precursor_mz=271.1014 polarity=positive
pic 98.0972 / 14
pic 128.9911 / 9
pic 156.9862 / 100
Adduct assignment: [M+H]+
Neutral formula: C13H16ClFN2O
Structure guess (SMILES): O=C(NCCC1CCNC1)c1ccc(Cl)cc1F
Instrument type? Bruker timsTOF Pro 2
CE: 40 eV
Collision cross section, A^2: 161.6
